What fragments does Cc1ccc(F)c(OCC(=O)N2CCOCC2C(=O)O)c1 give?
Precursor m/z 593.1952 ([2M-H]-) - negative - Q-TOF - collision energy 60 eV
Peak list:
125.0404 = 100; 135.0464 = 6; 163.0406 = 3;
183.0463 = 30
CCS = 229.6
